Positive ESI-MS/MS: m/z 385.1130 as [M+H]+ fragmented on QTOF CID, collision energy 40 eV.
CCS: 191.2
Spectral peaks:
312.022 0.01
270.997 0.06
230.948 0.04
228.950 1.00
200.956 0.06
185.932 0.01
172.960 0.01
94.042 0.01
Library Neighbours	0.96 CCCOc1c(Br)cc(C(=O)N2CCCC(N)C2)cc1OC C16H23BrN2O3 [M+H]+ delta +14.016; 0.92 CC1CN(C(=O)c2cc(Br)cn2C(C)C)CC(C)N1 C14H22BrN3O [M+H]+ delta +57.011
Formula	C17H25BrN2O3
Smiles	CCCOc1c(Br)cc(C(=O)N2CCCC(NC)C2)cc1OC
